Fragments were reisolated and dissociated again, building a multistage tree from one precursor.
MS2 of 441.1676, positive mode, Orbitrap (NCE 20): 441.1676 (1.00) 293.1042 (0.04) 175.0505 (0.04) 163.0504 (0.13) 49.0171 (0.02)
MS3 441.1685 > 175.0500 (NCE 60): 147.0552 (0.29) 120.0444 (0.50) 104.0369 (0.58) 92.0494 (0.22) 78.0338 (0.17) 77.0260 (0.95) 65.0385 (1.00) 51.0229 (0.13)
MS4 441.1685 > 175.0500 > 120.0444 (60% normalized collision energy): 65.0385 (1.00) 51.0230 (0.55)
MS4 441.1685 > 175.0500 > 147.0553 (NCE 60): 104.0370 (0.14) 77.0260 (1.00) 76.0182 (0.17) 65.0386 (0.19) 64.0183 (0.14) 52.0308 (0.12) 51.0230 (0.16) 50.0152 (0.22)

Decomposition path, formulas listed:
C24H21N6O3+ -(C15H14N4O)-> C9H7N2O2+ -(C2HNO)-> C7H6NO+
C24H21N6O3+ -(C15H14N4O)-> C9H7N2O2+ -(CO)-> C8H7N2O+
What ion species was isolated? [M+H]+
Deduce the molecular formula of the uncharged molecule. C24H20N6O3
Any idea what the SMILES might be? COc1ccn2c(C(=O)Nc3ccc(NC(=O)c4cc5ccccn5n4)cc3C)cnc2c1
